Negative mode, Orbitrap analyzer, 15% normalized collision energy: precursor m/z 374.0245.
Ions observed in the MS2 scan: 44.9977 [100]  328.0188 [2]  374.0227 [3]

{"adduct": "[M+HCOO]-", "neutral_mass": "329.0263", "formula": "C13H16BrNO4", "smiles": "COc1cc(Br)cc(C(=O)N2CC(O)CC2CO)c1"}
